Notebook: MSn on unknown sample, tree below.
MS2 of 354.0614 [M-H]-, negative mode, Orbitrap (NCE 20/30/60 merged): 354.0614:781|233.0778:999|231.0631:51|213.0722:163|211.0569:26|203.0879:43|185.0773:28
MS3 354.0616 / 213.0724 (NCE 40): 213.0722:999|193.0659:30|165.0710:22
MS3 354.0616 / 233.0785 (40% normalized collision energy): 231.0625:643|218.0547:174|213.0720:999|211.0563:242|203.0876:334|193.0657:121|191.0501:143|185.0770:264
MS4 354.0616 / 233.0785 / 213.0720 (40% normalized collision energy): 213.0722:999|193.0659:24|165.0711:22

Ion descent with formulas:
C16H14F2NO4S-, minus C2H4FNO3S gives C14H10FO-
C16H14F2NO4S-, minus C2H3NO3S gives C14H11F2O-, minus FH gives C14H10FO-
- Molecular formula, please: C16H15F2NO4S
- Can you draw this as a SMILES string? CC(C(=O)NS(C)(=O)=O)c1ccc(-c2ccc(O)c(F)c2)c(F)c1
